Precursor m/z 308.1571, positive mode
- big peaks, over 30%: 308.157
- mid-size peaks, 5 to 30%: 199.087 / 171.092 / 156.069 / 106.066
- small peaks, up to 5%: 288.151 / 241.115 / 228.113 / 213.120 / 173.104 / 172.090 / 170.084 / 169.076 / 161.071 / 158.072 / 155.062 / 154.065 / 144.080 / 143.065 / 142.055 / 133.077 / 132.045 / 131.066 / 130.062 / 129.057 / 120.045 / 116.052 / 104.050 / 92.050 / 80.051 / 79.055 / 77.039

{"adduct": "[M+H]+", "neutral_mass": "307.1496", "formula": "C16H19F2N3O", "fragments": "199.087 C12H11N2O+, 171.092 C11H11N2+, 156.069 C10H8N2+", "smiles": "C1CC1c1ncc2ccc(C(=O)NCCC(C)(F)F)c(C)n12", "instrument": "Bruker timsTOF Pro 2", "collision_energy": "20/40/60 eV combined", "ccs": "174.4"}
